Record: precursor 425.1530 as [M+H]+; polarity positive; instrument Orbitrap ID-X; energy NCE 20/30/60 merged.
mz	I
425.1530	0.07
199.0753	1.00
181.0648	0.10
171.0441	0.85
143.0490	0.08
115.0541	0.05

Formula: C23H24N2O4S
Smiles: CCOc1ccc2ccccc2c1C(=O)Nc1ccc(N2CCCCS2(=O)=O)cc1
